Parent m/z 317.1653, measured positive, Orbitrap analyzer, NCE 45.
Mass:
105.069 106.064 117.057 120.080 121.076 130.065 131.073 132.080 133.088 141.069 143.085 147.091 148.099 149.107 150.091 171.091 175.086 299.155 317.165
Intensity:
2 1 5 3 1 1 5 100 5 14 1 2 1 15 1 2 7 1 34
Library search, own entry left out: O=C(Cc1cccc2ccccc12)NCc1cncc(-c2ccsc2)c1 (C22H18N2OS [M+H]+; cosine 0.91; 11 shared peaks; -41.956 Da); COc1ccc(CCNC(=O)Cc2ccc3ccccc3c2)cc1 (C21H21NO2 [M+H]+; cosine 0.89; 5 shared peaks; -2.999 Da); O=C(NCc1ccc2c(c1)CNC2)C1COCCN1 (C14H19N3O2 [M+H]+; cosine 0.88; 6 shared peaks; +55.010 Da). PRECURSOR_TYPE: [M+H]+. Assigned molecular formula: C21H20N2O. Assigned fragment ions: 175.086 C10H11N2O+; 149.107 C9H13N2+; 141.069 C11H9+; 133.088 C9H11N+; 132.080 C9H10N+. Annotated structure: O=C(Cc1cccc2ccccc12)NCc1ccc(C2CC2)nc1.
